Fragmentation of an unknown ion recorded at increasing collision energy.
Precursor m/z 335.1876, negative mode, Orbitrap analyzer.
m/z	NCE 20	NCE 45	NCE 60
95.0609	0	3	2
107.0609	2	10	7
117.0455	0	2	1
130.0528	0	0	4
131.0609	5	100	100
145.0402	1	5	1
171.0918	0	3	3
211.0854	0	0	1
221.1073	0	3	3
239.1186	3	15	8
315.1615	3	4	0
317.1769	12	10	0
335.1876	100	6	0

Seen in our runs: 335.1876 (C20H23N4O-) tops the low-energy scan, 131.0609 (C8H7N2-) tops the high-energy scan.
Adduct	[M-H]-
Fragments	317.1769 C20H21N4-, 239.1186 C15H15N2O-, 131.0609 C8H7N2-, 107.0609 C6H7N2-
Formula	C20H24N4O
Smiles	Cc1c(C2Nc3ccccc3NC3=C2C(=O)CC(C)(C)C3)cnn1C
